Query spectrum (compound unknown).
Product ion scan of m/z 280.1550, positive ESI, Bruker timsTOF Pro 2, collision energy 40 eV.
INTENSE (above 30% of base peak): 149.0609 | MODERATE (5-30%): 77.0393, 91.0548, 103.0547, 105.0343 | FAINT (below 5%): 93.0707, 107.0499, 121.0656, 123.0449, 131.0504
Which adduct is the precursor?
[M+H]+
What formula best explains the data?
C15H21NO4
Detected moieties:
alcohol, methoxy, tertiary amine, benzene ring, pyrrolidine
2D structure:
COC1CC(CO)N(Cc2cccc3c2OCCO3)C1
